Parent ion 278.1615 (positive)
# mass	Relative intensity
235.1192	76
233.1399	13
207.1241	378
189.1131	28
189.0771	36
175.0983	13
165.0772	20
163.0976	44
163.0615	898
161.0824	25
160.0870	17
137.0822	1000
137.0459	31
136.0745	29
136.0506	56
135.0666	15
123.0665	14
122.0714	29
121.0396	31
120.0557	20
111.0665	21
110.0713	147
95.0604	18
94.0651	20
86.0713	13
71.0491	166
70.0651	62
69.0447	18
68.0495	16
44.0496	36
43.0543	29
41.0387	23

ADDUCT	[M+H]+
NEUTRAL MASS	277.1539
FORMULA	C13H19N5O2
PRECURSOR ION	C13H20N5O2+
SMILES	O=C(Nc1cnc(N2CCNCC2)nc1)C1CCCO1
INSTRUMENT	Orbitrap ID-X
COLLISION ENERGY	60% (normalized)
